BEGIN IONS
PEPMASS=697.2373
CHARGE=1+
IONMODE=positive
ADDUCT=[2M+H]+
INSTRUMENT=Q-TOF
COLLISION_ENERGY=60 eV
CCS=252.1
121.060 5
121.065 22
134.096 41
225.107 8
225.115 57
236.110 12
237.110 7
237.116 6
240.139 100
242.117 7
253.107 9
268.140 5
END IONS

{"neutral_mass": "348.1144", "precursor_ion": "C34H41N4O8S2+", "fragments": "240.139 C16H18NO+; 134.096 C9H12N+; 121.065 C8H9O+", "formula": "C17H20N2O4S", "rdbe": "9", "groups": "amide; methoxy; sulfonamide; benzene ring", "smiles": "COc1ccccc1CC(=O)Nc1cc(S(N)(=O)=O)cc(C)c1C"}
